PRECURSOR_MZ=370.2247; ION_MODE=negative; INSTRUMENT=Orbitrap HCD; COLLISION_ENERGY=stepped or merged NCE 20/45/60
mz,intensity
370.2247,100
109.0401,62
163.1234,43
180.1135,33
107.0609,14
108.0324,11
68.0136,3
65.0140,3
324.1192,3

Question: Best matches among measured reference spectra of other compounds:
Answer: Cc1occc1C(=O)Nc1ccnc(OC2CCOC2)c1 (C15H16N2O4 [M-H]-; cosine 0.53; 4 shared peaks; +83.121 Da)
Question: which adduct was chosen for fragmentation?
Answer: [M-H]-
Question: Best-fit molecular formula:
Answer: C20H29N5O2
Question: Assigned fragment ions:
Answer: 180.1135 C9H14N3O-; 163.1234 C10H15N2-; 109.0401 C5H5N2O-
Question: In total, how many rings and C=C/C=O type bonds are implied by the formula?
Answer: 9
Question: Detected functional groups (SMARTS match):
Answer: amide; tertiary amine; pyridine; pyrazole
Question: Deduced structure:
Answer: CCC(C)n1ncc(C(=O)Nc2ccnc(OCCN(C)C)c2)c1C1CC1
